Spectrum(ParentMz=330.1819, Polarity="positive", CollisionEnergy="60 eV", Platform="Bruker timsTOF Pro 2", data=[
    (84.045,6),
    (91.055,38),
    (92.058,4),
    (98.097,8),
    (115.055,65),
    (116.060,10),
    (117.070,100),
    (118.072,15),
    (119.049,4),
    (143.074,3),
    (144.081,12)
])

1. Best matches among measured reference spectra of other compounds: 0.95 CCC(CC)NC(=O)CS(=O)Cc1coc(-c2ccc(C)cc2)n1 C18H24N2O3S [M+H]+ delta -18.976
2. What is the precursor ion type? [M+H]+
3. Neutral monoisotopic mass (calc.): 329.1739
4. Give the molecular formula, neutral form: C18H23N3O3
5. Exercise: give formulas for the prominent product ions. 144.081 C10H10N+, 143.074 C10H9N+, 98.097 C6H12N+, 91.055 C7H7+, 84.045 C4H6NO+
6. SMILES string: Cc1ccc(-c2nc(CNC(=O)N3CC(C)OC(C)C3)co2)cc1
